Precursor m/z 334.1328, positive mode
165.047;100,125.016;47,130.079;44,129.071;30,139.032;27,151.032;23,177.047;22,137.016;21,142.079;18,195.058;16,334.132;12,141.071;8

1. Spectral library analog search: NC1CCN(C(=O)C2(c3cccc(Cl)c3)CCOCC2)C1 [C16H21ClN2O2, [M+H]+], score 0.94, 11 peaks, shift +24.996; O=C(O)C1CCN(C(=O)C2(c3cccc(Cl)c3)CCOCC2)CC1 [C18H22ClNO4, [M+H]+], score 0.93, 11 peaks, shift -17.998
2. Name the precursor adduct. [M+H]+
3. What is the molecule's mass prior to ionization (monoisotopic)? 333.1244
4. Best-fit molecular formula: C17H20ClN3O2
5. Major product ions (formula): 165.047 C10H10Cl+; 130.079 C10H10+; 125.016 C7H6Cl+
6. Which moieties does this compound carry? amide; benzene ring; pyrazole; aryl chloride
7. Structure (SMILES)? CCn1cc(NC(=O)C2(c3cccc(Cl)c3)CCOCC2)cn1
8. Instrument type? Bruker timsTOF Pro 2
9. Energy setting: 40 eV
10. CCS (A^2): 187.4
